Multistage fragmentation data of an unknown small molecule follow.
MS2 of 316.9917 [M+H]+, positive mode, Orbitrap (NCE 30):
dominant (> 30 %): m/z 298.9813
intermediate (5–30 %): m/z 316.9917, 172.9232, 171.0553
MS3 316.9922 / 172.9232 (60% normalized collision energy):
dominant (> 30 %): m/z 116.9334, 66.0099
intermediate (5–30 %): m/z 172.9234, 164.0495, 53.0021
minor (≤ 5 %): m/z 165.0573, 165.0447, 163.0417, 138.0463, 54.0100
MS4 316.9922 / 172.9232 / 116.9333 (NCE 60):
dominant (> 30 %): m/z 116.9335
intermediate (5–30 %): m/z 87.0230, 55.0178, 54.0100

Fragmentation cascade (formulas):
C14H10BrN2O2+, minus C9H8N2 gives C5H2BrO2+, minus C2O2 gives C3H2Br+
Formula:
C14H9BrN2O2
What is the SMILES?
O=C(Nc1cccc2cccnc12)c1ccc(Br)o1
